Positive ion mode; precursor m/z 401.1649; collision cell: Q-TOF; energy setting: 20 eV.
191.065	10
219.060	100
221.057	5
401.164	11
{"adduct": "[M+H]+", "neutral_mass": "400.1569", "formula": "C20H24N4O3S", "precursor_ion": "C20H25N4O3S+", "fragments": "219.060 C11H11N2OS+, 191.065 C10H11N2S+", "groups": "amide, imide, nitrile, thioether, pyridine, piperazine", "name": "2-[(2-{3,5-dioxo-1,4-diazaspiro[5.5]undecan-1-yl}-2-oxoethyl)sulfanyl]-4,5,6-trimethylpyridine-3-carbonitrile", "smiles": "C(Sc1nc(C)c(C)c(C)c1C#N)C(=O)N1CC(=O)NC(=O)C12CCCCC2"}
